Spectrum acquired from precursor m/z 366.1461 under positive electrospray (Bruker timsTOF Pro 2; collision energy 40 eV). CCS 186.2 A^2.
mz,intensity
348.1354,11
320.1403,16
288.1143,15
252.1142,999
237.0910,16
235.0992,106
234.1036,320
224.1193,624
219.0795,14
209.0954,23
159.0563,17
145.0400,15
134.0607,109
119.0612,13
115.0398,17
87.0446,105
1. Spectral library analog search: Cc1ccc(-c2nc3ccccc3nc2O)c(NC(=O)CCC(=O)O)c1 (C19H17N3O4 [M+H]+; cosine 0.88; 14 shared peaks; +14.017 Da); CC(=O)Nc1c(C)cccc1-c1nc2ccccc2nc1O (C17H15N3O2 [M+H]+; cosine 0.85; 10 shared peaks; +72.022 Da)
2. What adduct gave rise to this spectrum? [M+H]+
3. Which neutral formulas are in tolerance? C18H24NO5P (-1.1 ppm), C13H19N9O2S (+1.6 ppm), C20H19N3O4 (+3.5 ppm); 84 CHNOPSFCl formulas within 10 ppm
4. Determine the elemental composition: C20H19N3O4
5. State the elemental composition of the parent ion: C20H20N3O4+
6. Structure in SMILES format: Cc1ccc(-c2nc3ccccc3nc2O)c(NC(=O)CCCC(=O)O)c1
